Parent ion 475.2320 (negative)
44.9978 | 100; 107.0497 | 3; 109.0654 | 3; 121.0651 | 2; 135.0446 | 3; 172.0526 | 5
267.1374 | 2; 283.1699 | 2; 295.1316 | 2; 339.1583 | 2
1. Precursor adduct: [M+HCOO]-
2. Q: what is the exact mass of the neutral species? 430.2355
3. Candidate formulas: C17H38N2O8S (-2.5 ppm), C25H34O6 (-4.0 ppm), C21H30F4N4O (-4.1 ppm); 52 CHNOPSFCl formulas within 5 ppm
4. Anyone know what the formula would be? C25H34O6
5. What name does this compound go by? budesonide
6. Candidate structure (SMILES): CCCC1OC2CC3C4CCC5=CC(=O)C=CC5(C)C4C(O)CC3(C)C2(C(=O)CO)O1
7. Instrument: Orbitrap ID-X
8. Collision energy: NCE 60
